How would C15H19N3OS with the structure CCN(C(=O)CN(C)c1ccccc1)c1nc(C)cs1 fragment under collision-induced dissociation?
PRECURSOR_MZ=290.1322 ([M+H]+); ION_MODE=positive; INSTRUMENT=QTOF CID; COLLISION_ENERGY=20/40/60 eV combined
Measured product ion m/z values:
77.0391;6  91.0547;2  100.0222;7  103.0549;3  104.0502;5  105.0577;7  118.0660;4  120.0815;100  127.0330;10  155.0284;6  155.0646;14  183.0599;53
